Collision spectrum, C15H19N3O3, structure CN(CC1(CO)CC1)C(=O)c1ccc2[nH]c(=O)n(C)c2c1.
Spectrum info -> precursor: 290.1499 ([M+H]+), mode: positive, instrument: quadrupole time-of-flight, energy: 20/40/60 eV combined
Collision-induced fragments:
big peaks (30-100%) | 175.051 [C9H7N2O2+], 147.056 [C8H7N2O+], 272.140 [C15H18N3O2+]
mid-size peaks (5-30%) | 119.061 [C7H7N2+], 92.051 [C6H6N+], 98.098 [C6H12N+], 290.151 [C15H20N3O3+]
small peaks (0-5%) | 206.093 [C10H12N3O2+], 149.072 [C8H9N2O+]
Ion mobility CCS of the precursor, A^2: 171.4
